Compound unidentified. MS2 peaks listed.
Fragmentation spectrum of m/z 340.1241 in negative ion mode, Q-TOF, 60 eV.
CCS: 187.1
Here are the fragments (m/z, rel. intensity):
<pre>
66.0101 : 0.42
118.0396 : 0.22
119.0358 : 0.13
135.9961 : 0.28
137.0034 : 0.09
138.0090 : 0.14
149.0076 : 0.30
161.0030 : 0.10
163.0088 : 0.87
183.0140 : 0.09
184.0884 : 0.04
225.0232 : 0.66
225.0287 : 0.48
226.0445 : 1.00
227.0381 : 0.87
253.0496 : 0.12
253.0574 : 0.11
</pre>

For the [M-H]- case the neutral comes to 340.1241 + 1.0073 = 341.1314 Da.
Formula: C17H19N5OS, +1.0 ppm, RDBE 11 (one of 54 candidates at 10 ppm).
Working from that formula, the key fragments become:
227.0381 C11H7N4S-, loss of C6H11NO
226.0445 C12H8N3S-, loss of C5H10N2O
225.0232 C11H5N4S-, loss of C6H13NO
163.0088 C6H3N4S-, loss of C11H15NO
161.0030 C7H3N3S-, loss of C10H15N2O
135.9961 C5H2N3S-, loss of C12H16N2O
Matched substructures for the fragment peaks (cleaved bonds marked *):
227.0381 *Nc1ncnc2c(-c3ccccc3)nsc12
225.0232 *Nc1ncnc2c(-c3ccccc3)nsc12
163.0088 *CNc1ncnc2c(*)nsc12
135.9961 *c1nsc2c(*)ncnc12
The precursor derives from N-[2-(morpholin-4-yl)ethyl]-3-phenyl-[1,2]thiazolo[4,5-d]pyrimidin-7-amine (C17H19N5OS), SMILES c1ccc(-c2nsc3c(NCCN4CCOCC4)ncnc23)cc1.
